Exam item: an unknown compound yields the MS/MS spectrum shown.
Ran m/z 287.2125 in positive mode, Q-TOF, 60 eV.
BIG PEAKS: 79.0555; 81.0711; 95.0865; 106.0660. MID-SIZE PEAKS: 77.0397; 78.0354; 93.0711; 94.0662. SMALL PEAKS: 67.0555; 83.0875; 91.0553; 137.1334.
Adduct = [M+H]+
Formula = C18H26N2O
Smiles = O=C(NCCc1ccccn1)C1CCCC2CCCCC21
Name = N-[2-(pyridin-2-yl)ethyl]-decahydronaphthalene-1-carboxamide
